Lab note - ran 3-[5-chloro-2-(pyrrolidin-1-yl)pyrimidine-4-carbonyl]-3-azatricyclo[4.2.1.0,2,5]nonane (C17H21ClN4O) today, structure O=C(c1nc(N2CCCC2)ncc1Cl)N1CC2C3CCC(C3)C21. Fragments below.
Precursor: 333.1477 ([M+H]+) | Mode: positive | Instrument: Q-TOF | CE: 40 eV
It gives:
strong (>30%): 182.049 [C8H9ClN3+]
medium (5-30%): 77.039 [C6H5+] 79.055 [C6H7+] 140.002 [C5H3ClN3+] 210.044 [C9H9ClN3O+] 227.071 [C9H12ClN4O+] 239.070 [C10H12ClN4O+]
weak (<5%): 91.055 [C7H7+] 107.086 [C8H11+] 128.002 [C4H3ClN3+] 333.149 [C17H22ClN4O+]
